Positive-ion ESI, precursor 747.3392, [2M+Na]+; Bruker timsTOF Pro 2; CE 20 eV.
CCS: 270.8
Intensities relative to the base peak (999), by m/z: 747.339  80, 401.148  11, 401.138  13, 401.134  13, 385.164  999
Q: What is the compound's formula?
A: C21H22N4O2
Q: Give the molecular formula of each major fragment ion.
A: 385.164 C21H22N4NaO2+
